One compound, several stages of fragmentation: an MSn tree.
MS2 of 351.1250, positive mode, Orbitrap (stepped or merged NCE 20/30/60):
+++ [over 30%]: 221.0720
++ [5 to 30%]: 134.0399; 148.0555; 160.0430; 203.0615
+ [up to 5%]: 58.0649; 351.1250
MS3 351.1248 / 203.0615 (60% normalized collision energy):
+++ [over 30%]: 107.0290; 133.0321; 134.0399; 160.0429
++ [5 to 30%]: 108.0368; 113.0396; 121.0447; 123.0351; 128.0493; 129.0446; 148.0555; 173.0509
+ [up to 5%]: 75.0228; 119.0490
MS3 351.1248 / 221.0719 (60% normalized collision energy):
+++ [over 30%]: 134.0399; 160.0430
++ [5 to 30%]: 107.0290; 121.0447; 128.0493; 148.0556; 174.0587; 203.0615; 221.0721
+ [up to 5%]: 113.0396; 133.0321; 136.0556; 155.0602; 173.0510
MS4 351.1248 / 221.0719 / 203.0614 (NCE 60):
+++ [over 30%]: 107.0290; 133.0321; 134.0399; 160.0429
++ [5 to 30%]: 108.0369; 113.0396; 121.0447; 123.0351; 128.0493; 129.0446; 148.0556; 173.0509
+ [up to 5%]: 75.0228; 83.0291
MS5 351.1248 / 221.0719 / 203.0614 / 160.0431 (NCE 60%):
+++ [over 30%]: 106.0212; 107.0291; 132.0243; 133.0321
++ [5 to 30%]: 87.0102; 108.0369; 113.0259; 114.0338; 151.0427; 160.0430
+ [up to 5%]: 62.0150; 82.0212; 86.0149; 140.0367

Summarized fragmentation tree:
C19H16FN4O2+, minus C8H8N2O gives C11H8FN2O+
adduct	[M+H]+
formula	C19H15FN4O2
smiles	Cc1cc(C(=O)Nc2ccc3c(c2)C(=O)NC3)nn1-c1ccc(F)cc1
